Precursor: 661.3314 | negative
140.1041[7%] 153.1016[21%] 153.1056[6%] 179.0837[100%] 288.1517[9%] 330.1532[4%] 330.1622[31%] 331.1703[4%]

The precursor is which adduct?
[2M-H]-
Formula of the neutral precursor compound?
C18H22FN3O2
Assign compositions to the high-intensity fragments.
330.1622 C18H21FN3O2-; 288.1517 C16H19FN3O-; 153.1016 C8H13N2O-
Top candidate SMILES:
CC(C)Cn1[nH]c(CC(=O)N2CCc3ccc(F)cc3C2)cc1=O
MS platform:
Bruker timsTOF Pro 2
CE:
60 eV
Collision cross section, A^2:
251.0
